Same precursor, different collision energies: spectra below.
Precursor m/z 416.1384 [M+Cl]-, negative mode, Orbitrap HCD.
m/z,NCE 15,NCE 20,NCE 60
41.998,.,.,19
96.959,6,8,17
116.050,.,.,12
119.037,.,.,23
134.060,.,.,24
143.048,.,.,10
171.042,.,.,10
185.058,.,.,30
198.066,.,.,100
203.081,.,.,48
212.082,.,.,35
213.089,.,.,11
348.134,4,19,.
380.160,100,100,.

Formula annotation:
C21H23N3O4
Common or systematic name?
EiM08-20111
SMILES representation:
COC(=O)C(Cc1ccccc1)NC(=O)c1cc(C(C)C)nc2onc(C)c12
